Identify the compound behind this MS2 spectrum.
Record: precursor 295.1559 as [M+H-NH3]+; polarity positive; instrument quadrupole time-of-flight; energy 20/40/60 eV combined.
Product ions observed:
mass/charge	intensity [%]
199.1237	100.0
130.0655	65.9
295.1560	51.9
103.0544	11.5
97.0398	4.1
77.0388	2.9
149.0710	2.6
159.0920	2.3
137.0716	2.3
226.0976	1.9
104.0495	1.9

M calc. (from [M+H-NH3]+): 295.1559 + 16.0193 = 311.1752 Da
10 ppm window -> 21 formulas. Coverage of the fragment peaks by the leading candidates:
C9H23ClFN9 +0.9 ppm, 54%
C17H21N5O +1.8 ppm, 100%
C14H22FN5O2 -1.9 ppm, 99%
C15H26N3O2P -3.5 ppm, 99%
C14H25N5OS -9.0 ppm, 99%
Most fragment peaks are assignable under C17H21N5O, so it is kept (+1.8 ppm, RDBE 10).
Observed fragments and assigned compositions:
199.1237 C13H15N2+, loss of C4H4N2O
130.0655 C9H8N+, loss of C8H11N3O
103.0544 C8H7+, loss of C9H12N4O
Fragment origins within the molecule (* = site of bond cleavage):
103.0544 *Cc1ccc(C*)cc1
The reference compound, Nc1ncncc1C(=O)NCc1ccc(CN2CCCC2)cc1, has the formula C17H21N5O.
Remember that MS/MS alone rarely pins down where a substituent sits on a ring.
